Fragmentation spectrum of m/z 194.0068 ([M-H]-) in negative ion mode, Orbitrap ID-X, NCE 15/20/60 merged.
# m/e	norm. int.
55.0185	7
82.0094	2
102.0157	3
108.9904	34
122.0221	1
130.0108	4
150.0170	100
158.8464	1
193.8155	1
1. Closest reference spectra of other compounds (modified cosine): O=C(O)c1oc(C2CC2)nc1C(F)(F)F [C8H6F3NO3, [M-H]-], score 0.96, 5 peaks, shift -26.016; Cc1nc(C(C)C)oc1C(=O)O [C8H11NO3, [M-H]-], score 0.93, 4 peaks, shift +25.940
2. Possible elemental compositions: C12H5NS (-1.0 ppm), C6H4F3NO3 (-1.3 ppm), C9H3F2NO2 (+4.6 ppm)
3. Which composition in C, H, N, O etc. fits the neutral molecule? C6H4F3NO3
4. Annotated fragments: 150.0170 C5H3F3NO-, 130.0108 C5H2F2NO-, 102.0157 C4H2F2N-
5. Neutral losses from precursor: CO2 (carbon dioxide) to 150.0170
6. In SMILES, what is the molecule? Cc1nc(C(F)(F)F)c(C(=O)O)o1
